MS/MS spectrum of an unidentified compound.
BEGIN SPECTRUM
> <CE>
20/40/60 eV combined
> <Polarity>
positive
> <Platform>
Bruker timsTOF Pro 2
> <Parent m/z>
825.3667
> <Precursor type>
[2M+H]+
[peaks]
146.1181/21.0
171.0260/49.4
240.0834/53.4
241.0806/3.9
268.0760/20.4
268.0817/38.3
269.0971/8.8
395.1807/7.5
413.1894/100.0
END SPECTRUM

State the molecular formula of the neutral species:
C20H26F2N2O5
Moieties:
amide; alcohol; methoxy; benzene ring; piperidine; pyrrolidine
SMILES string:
COCC1(O)CCN(C(=O)C2CCCN2C(=O)c2ccccc2OC(F)F)CC1
